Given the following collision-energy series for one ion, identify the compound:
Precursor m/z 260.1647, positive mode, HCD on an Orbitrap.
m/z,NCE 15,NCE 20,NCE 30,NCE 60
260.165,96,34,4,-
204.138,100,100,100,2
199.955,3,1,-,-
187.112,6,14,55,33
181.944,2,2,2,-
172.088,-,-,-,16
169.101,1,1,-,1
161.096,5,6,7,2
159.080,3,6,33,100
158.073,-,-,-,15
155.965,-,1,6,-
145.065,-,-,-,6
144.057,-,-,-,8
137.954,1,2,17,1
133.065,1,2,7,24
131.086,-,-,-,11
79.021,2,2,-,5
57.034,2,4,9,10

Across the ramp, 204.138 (C13H18NO+) is the base peak at the low end and 159.080 (C11H11O+) at the high end.
Adduct	[M+H]+
Formula	C16H21NO2
Class	Benzenoids > Indanes
Name	Ramelteon
Smiles	CCC(=O)NCCC1CCc2ccc3c(c21)CCO3
